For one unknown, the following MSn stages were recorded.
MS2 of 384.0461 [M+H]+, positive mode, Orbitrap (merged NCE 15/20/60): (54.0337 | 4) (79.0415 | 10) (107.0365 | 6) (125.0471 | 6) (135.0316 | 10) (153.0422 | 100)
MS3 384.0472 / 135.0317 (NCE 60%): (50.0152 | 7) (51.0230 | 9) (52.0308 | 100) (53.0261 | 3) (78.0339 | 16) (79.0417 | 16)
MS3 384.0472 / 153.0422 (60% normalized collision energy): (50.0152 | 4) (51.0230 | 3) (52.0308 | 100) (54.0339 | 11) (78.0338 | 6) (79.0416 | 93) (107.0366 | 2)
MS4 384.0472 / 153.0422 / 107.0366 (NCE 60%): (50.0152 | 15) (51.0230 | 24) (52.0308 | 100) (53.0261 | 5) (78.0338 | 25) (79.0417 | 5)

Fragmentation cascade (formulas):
C15H9F7NO3+, minus C8H4F7O gives C7H5NO2+
C15H9F7NO3+, minus C8H2F7 gives C7H7NO3+, minus CH2O2 gives C6H5NO+
{"formula": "C15H8F7NO3", "name": "Nelonemdaz", "smiles": "O=C(O)c1cc(NCc2c(F)c(F)c(C(F)(F)F)c(F)c2F)ccc1O"}
